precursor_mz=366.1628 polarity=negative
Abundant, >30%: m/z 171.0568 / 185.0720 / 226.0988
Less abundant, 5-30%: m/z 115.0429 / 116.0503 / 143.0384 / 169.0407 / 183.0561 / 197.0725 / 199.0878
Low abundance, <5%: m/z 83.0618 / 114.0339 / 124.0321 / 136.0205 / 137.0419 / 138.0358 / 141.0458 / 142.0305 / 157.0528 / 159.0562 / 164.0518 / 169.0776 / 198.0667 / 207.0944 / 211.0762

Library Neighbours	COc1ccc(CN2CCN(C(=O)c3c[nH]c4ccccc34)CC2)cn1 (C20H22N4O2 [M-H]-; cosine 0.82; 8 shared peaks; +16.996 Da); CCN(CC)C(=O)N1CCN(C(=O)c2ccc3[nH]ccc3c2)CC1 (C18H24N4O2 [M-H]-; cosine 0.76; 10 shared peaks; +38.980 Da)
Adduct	[M-H]-
Candidate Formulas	C16H25F4N3S (-1.2 ppm), C21H22FN3O2 (+1.3 ppm), C10H25ClF3N7O2 (-2.6 ppm), C14H27F2N5S2 (+6.8 ppm); 61 CHNOPSFCl formulas within 10 ppm
Formula	C21H22FN3O2
Name	3-{4-[(3-fluoro-4-methoxyphenyl)methyl]piperazine-1-carbonyl}-1H-indole
Smiles	C(=O)(c1c[nH]c2ccccc12)N1CCN(Cc2ccc(OC)c(F)c2)CC1
Instrument	Bruker timsTOF Pro 2
Collision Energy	60 eV
Ccs	199.1
